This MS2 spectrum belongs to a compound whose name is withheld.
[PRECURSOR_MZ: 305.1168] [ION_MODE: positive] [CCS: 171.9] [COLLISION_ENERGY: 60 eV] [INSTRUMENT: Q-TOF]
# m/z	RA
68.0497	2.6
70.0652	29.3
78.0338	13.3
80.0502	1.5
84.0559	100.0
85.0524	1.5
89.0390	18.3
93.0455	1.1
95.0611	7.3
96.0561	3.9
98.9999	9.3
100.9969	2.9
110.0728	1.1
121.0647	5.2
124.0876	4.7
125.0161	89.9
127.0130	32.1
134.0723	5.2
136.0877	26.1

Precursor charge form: [M+H]+. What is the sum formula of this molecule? C15H17ClN4O. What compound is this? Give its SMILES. Cc1nc(C2CCCN2C(=O)Cc2ccc(Cl)cc2)n[nH]1.
